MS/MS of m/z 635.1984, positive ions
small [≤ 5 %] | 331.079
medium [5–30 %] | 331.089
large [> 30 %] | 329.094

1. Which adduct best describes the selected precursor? [2M+Na]+
2. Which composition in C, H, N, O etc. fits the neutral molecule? C15H18N2O3S
3. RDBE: 8
4. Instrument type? Bruker timsTOF Pro 2
5. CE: 20 eV
6. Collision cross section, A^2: 245.6
